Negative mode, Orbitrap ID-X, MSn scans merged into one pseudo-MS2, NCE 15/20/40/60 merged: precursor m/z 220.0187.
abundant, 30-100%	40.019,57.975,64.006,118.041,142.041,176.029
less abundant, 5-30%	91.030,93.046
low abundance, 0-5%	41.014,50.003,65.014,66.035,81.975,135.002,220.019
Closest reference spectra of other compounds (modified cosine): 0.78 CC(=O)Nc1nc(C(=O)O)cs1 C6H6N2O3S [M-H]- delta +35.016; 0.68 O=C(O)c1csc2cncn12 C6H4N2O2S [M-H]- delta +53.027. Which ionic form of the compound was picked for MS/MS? [M-H]-. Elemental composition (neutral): C9H7N3O2S. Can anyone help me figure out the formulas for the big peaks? 176.029 C8H6N3S-; 93.046 C5H5N2-; 91.030 C5H3N2-. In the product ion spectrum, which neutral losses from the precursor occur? CO2 (carbon dioxide) to 176.029. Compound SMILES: O=C(O)c1csc(Nc2ccccn2)n1.
